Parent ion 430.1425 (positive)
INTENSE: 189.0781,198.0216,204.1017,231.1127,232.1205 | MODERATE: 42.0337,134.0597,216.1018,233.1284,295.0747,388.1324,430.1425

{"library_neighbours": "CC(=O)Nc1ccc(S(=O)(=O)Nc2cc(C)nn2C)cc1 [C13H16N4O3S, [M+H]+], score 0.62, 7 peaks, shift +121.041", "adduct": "[M+H]+", "neutral_mass": "429.1358", "candidate_formulas": "C13H24F5N3O5S (-1.1 ppm), C21H23N3O5S (-1.4 ppm), C14H20FN9O4S (+2.2 ppm), C14H29ClN5O4PS (-3.3 ppm), C17H24F5N3S2 (+4.8 ppm); 100 CHNOPSFCl formulas within 5 ppm", "formula": "C21H23N3O5S", "precursor_ion": "C21H24N3O5S+", "class": "Benzenoids / Benzene and substituted derivatives", "name": "N-[4-({5-METHOXY-1-METHYL-2-OXO-1,2-DIHYDROSPIRO[INDOLE-3,3'-PYRROLIDIN]-1'-YL}SULFONYL)PHENYL]ACETAMIDE", "smiles": "COc1ccc2c(c1)C1(CCN(S(=O)(=O)c3ccc(NC(C)=O)cc3)C1)C(=O)N2C", "instrument": "Orbitrap ID-X", "collision_energy": "30% (normalized)"}
